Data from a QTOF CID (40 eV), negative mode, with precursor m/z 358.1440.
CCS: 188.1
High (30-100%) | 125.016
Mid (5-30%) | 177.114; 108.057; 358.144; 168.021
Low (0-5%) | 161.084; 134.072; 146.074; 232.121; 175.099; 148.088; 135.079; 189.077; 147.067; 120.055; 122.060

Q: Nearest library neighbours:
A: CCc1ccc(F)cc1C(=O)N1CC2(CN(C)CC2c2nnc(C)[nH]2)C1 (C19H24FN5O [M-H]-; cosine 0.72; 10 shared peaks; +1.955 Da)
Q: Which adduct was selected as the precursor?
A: [M-H]-
Q: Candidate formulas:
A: C18H22ClN5O (0.0 ppm), C11H25N3O10 (-7.6 ppm), C14H28Cl2FN3O2 (-8.3 ppm); 67 CHNOPSFCl formulas within 10 ppm
Q: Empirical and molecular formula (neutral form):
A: C18H22ClN5O
Q: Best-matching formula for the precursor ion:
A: C18H21ClN5O-
Q: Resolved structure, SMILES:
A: Cc1nnc(C2CN(C)CC23CN(C(=O)c2ccc(Cl)cc2C)C3)[nH]1
